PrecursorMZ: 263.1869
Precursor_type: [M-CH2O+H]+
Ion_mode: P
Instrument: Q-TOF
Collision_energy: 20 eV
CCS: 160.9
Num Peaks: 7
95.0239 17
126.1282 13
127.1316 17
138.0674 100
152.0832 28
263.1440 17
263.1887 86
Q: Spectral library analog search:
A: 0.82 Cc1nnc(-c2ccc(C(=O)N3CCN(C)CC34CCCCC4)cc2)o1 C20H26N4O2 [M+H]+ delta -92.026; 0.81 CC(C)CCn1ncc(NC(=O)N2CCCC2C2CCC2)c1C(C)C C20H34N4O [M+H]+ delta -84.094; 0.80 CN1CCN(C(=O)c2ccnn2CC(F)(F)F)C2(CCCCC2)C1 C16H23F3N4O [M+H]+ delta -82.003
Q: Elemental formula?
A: C15H24N4O2
Q: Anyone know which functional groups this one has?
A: amide; tertiary amine; piperazine; pyrazole
Q: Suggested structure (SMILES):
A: C(C)c1cc(C(=O)N2CCN(C3CCOCC3)CC2)[nH]n1
